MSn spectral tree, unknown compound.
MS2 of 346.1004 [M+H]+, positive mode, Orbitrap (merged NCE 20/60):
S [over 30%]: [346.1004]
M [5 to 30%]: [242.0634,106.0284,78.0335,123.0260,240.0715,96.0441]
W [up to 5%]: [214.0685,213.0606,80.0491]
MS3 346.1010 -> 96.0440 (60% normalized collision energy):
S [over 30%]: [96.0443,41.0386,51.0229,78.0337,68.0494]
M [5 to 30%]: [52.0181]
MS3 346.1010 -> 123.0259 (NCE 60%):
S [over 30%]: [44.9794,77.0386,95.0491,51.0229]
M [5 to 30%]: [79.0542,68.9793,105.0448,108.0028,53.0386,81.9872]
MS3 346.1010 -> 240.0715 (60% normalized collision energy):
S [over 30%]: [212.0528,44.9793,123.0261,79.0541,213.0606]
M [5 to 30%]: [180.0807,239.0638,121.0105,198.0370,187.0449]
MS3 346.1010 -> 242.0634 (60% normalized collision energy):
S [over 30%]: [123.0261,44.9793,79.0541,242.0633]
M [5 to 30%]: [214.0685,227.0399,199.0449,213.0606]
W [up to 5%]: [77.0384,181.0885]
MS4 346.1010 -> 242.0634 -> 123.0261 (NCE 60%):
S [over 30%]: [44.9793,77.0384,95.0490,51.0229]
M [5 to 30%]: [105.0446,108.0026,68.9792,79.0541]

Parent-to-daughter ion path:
C20H16N3OS+ -(C6H4NO)-> C14H12N2S+
FORMULA: C20H15N3OS
SMILES: Cc1ccc2nc(-c3ccc(NC(=O)c4cccnc4)cc3)sc2c1
NAME: N-[4-(6-methyl-1,3-benzothiazol-2-yl)phenyl]pyridine-3-carboxamide
